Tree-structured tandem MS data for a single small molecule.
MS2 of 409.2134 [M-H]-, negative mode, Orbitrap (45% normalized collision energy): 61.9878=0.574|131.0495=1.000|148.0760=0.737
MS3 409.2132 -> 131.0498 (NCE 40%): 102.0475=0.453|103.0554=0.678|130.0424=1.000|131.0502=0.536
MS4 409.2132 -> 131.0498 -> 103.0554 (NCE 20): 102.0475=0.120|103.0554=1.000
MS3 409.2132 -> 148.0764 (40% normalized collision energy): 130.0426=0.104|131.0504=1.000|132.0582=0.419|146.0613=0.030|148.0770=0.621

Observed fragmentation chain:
C24H29N2O4- -(C15H22N2O3)-> C9H7O- -(CO)-> C8H7-
C24H29N2O4- -(C15H19NO3)-> C9H10NO-
formula: C24H30N2O4
smiles: CCOc1ccc(C2(CNC(=O)NC3CCc4c(O)cccc43)CCOCC2)cc1
